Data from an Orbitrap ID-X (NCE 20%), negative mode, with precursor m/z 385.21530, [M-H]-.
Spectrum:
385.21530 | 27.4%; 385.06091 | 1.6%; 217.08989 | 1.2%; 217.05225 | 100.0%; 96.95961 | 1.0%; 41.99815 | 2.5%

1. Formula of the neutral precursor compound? C20H27FN6O
2. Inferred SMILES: CN1CCC(C2CCN(C(=O)NCc3nc(-c4ccc(F)cc4)n[nH]3)C2)CC1
